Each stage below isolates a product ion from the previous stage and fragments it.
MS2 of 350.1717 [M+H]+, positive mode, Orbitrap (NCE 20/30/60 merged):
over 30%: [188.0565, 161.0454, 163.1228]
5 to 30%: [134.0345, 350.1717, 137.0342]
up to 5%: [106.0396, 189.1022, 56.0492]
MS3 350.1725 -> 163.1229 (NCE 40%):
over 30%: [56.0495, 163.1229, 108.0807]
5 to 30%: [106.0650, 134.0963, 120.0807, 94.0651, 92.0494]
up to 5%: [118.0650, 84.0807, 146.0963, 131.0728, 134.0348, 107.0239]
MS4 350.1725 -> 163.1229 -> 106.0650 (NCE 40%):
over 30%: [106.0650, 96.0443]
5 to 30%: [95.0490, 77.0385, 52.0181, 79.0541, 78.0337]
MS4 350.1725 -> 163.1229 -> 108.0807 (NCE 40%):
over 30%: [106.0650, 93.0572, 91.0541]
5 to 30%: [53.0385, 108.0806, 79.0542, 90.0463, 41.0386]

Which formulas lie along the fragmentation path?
C18H20N7O+ -(C8H5N5O)-> C10H15N2+ -(C3H7N)-> C7H8N+
C18H20N7O+ -(C8H5N5O)-> C10H15N2+ -(C3H5N)-> C7H10N+
1. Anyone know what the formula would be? C18H19N7O
2. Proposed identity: 4-(pyridin-3-yl)-N-[6-(2H-1,2,3-triazol-2-yl)pyridin-3-yl]piperidine-1-carboxamide
3. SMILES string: O=C(Nc1ccc(-n2nccn2)nc1)N1CCC(c2cccnc2)CC1
